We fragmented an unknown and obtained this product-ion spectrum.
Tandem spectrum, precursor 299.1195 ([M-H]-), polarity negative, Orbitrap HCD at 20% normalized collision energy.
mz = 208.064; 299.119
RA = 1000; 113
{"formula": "C20H16N2O", "smiles": "c1ccc(COc2ccc(-c3nc4ccccc4[nH]3)cc2)cc1"}
